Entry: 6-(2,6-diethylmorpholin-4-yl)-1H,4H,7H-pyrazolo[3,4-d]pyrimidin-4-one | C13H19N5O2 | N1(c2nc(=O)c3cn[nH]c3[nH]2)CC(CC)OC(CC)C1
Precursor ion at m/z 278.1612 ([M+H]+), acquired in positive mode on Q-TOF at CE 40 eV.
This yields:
110.035|12%;119.036|11% C5H3N4+;122.035|21%;135.031|100% C5H3N4O+;136.015|9%;136.051|28%;
137.048|12% C5H5N4O+;152.057|21% C5H6N5O+;162.067|19%;164.057|28% C6H6N5O+;164.082|30%;176.057|9% C7H6N5O+;
189.078|74% C9H9N4O+;190.077|22%;206.104|37% C9H12N5O+;260.151|12% C13H18N5O+
